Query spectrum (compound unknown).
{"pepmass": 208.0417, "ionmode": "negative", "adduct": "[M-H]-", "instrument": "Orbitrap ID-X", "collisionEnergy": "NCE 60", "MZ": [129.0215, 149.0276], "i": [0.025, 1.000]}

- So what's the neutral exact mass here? 209.0488
- Report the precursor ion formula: C10H7FNO3-
- What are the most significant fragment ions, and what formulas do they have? 149.0276 C8H4FNO-
- Give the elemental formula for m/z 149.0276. C8H4FNO-
- For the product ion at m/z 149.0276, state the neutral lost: C2H3O2
- Identify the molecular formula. C10H8FNO3
- Unsaturation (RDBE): 7
- Does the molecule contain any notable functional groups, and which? carboxylic acid, methoxy, benzene ring, indole, aryl fluoride
- Identify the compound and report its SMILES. c1(OC)ccc(F)c2[nH]c(C(=O)O)cc12
- Putative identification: 7-fluoro-4-methoxy-1H-indole-2-carboxylic Acid
